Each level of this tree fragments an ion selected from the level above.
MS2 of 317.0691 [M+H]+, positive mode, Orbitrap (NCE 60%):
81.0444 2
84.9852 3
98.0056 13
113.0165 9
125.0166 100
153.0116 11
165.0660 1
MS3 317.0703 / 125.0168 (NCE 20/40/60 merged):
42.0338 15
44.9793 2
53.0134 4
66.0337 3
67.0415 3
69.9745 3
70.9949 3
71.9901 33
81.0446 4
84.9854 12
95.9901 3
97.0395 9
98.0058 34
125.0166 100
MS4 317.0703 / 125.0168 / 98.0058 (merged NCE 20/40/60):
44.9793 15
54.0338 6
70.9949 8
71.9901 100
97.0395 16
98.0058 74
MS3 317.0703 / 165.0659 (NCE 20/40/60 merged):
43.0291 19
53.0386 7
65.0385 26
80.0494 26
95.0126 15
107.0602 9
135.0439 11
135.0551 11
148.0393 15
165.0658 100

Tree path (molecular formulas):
C14H13N4O3S+, minus C9H8N2O3 gives C5H5N2S+, minus CHN gives C4H4NS+
C14H13N4O3S+, minus C6H4N2OS gives C8H9N2O2+
Suggest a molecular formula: C14H12N4O3S. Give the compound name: N'-(1,3-benzodioxol-5-ylmethylene)-2-(2-pyrimidinylsulfanyl)acetohydrazide. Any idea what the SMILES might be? O=C(CSc1ncccn1)NN=Cc1ccc2c(c1)OCO2.
